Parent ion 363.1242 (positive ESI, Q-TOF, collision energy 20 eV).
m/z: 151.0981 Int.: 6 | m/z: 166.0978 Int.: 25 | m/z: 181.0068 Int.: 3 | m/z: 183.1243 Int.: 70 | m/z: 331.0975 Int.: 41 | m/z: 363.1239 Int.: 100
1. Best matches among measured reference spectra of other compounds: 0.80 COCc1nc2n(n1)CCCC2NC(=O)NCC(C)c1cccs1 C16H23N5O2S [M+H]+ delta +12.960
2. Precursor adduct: [M+H]+
3. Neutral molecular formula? C15H18N6O3S
4. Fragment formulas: 331.0975 C14H15N6O2S+, 183.1243 C8H15N4O+, 181.0068 C7H5N2O2S+, 166.0978 C8H12N3O+, 151.0981 C7H11N4+
5. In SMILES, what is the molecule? COCc1nc2n(n1)CCCC2NS(=O)(=O)c1c[nH]c2ncccc12
